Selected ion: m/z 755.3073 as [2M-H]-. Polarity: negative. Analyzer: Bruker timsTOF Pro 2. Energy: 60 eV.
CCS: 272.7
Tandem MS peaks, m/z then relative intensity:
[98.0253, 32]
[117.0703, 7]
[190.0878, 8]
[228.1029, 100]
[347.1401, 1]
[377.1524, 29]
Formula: C22H22N2O4. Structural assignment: O=C(O)C1CN(C(=O)C2CC(=O)N(c3ccccc3)C2)CC1c1ccccc1.
